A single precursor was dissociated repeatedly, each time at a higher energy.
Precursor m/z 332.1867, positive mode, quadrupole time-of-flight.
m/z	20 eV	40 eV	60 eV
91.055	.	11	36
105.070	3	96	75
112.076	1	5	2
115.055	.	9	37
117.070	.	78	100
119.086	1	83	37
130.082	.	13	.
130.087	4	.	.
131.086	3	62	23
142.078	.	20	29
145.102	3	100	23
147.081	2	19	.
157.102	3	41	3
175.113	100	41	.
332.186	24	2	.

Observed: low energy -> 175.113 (C12H15O+) base peak; high energy -> 117.070 (C9H9+) base peak.
adduct	[M+H]+
formula	C19H25NO4
smiles	Cc1ccc(C2(C(=O)N3CCC(C(=O)O)CC3)CCOCC2)cc1
name	1-[4-(4-methylphenyl)oxane-4-carbonyl]piperidine-4-carboxylic acid
